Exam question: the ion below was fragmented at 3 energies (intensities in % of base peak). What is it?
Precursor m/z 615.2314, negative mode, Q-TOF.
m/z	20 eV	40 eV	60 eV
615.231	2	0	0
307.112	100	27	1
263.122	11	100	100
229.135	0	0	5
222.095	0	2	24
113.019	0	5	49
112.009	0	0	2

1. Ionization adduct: [2M-H]-
2. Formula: C15H20N2O3S
3. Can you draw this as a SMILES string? O=C(O)c1csc(CNC(=O)C2CC2C2CCCCC2)n1
4. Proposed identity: 2-{[(2-cyclohexylcyclopropyl)formamido]methyl}-1,3-thiazole-4-carboxylic acid
